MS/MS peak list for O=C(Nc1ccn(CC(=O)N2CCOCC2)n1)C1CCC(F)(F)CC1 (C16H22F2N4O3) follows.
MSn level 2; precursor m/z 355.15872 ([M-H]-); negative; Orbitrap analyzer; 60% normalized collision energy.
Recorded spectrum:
41.99800 (15) (CNO-)
94.04050 (34) (C4H4N3-)
108.01977 (100) (C4H2N3O-)
122.03551 (11) (C5H4N3O-)
